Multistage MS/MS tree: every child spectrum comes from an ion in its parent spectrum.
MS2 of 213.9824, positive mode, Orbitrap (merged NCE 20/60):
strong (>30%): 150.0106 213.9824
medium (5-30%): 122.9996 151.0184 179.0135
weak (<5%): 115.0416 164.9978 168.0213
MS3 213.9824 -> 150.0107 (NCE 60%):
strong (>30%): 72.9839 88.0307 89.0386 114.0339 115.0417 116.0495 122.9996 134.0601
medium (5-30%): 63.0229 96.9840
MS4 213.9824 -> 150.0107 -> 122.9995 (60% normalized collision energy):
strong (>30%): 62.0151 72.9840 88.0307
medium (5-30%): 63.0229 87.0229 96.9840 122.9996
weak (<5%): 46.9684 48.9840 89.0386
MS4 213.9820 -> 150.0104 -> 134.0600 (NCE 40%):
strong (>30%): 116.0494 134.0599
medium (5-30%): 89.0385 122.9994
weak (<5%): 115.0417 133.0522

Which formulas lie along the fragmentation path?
C9H6Cl2NO+ -(CHClO)-> C8H5ClN+ -(CHN)-> C7H4Cl+
{"adduct": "[M+H]+", "formula": "C9H5Cl2NO", "class": "Haloquinolines", "name": "chloroxine", "smiles": "Oc1c(Cl)cc(Cl)c2cccnc12"}
